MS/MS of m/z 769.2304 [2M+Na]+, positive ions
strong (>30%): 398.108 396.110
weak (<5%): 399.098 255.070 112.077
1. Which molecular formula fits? C19H20ClN3O3
2. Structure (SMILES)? O=C(CNC(=O)NCc1ccc(Cl)cc1)NC1c2ccccc2CC1O
3. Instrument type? Bruker timsTOF Pro 2
4. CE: 20/40/60 eV combined
5. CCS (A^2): 261.4
